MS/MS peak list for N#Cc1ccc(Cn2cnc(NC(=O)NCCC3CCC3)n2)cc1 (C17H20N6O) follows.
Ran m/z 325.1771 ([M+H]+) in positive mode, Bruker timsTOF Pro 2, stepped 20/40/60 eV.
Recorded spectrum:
	89.0387		19
	100.1121		7
	116.0497		100
	200.0933		31
	226.0729		8
	243.0987		2
	325.1776		48
